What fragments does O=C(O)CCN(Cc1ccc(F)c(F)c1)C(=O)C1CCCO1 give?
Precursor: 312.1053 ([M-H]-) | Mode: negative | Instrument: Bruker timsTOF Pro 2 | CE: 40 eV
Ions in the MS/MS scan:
**low abundance, below 5%** 138.0158 [C7H2F2N-]; 168.0322; 198.0337
**less abundant, 5-30%** 93.0156; 140.0307 [C7H4F2N-]; 167.0170; 168.0265 [C8H4F2NO-]; 184.0582 [C9H8F2NO-]; 212.0519 [C13H7FNO-]
**abundant, above 30% of base peak** 113.0212 [C6H3F2-]; 210.0735 [C11H10F2NO-]; 240.0849 [C12H12F2NO2-]
